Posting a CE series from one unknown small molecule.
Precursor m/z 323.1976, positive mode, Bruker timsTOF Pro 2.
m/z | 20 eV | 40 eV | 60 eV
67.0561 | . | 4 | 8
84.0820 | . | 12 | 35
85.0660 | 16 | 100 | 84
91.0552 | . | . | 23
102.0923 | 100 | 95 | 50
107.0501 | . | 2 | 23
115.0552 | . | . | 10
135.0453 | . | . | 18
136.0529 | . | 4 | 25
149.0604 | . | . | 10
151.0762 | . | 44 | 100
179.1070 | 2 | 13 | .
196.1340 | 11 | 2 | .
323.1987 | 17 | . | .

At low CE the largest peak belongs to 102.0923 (C5H12NO+); by high CE, 151.0762 (C9H11O2+) is largest.
ADDUCT	[M+H]+
FORMULA	C17H26N2O4
SMILES	O1CCCC1CNC(=O)NCCCc1ccc(OC)c(OC)c1
